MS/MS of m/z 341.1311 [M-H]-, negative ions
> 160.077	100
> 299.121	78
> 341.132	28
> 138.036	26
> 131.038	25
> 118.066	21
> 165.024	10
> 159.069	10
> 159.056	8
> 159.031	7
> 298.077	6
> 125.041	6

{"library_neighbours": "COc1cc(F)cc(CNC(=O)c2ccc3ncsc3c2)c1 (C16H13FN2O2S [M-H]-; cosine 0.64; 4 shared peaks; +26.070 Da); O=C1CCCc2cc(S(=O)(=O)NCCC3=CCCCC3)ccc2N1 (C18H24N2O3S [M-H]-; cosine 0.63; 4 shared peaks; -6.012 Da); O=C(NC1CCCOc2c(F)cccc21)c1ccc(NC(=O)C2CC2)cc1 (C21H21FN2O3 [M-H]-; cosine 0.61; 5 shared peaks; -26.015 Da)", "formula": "C19H19FN2O3", "fragments": "299.121 C17H16FN2O2-, 160.077 C10H10NO-, 138.036 C7H5FNO-", "smiles": "COc1cc(F)cc(CNC(=O)c2ccc3c(c2)CCCC(=O)N3)c1", "instrument": "Bruker timsTOF Pro 2", "collision_energy": "40 eV", "ccs": "189.9"}
